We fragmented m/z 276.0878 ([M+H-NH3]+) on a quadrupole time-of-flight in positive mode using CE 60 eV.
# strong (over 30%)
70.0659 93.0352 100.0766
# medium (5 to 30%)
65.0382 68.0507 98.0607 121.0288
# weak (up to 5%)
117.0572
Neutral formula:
C14H16N2O5
Assigned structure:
NC(=O)c1ccc(OCC(=O)N2CCCC2C(=O)O)cc1
